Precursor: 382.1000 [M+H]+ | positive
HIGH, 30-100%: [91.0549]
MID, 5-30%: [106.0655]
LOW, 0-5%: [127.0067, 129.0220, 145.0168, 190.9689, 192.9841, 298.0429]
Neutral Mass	381.0914
Formula	C17H20ClN3O3S
Precursor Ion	C17H21ClN3O3S+
Fragments	106.0655 C7H8N+; 91.0549 C7H7+
Diagnostic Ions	91.0549 = benzyl/tropylium
Groups	alcohol, sulfonamide, benzene ring, pyridine, aryl chloride
Smiles	Nc1ncc(Cl)cc1S(=O)(=O)N(Cc1ccccc1)C(CO)C1CC1
Instrument	Bruker timsTOF Pro 2
Collision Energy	40 eV
Ccs	179.3
